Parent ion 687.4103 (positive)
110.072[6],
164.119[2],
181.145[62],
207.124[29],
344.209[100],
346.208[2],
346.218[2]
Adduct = [2M+H]+
Formula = C18H25N5O2
Fragments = 344.209 C18H26N5O2+; 207.124 C10H15N4O+; 181.145 C9H17N4+; 110.072 C5H8N3+
Name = 3-(2-methyl-1-{5H,6H,7H-pyrrolo[2,1-c][1,2,4]triazol-3-yl}propyl)-1-(2-phenoxyethyl)urea
Smiles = C1CCn2c1nnc2C(NC(=O)NCCOc1ccccc1)C(C)C
Instrument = Bruker timsTOF Pro 2
Collision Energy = 40 eV
Ccs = 253.3
